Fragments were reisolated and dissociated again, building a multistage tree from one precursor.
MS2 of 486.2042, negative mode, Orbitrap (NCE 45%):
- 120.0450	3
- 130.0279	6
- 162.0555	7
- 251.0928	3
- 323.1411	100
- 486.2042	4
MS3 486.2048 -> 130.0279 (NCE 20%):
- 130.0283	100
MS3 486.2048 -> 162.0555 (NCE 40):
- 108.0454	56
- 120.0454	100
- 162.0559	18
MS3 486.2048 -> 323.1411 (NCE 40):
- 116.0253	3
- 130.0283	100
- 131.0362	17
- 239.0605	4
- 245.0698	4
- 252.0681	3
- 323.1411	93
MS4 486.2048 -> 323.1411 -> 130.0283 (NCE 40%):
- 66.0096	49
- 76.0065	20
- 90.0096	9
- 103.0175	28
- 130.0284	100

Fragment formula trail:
C26H25FN7O2- -(C17H17FN6)-> C9H8NO2-
C26H25FN7O2- -(C9H9NO2)-> C17H16FN6- -(C11H14FN2)-> C6H2N4-
{"adduct": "[M-H]-", "formula": "C26H26FN7O2", "smiles": "C=CC(=O)Nc1cccc(Oc2nc(Nc3ccc(N4CCN(C)CC4)c(F)c3)nc3[nH]ccc23)c1", "name": "Avitinib"}
